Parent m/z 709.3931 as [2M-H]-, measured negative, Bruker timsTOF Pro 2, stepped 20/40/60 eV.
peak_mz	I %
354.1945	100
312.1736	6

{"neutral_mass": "355.2008", "formula": "C19H25N5O2", "precursor_ion": "C38H49N10O4-", "rdbe": "10", "groups": "amide, tertiary amine, benzene ring, pyrrolidine, pyrimidine", "smiles": "CCc1ccccc1C(=O)N1CCC(N(C)Cc2cc(=O)[nH]c(N)n2)C1"}
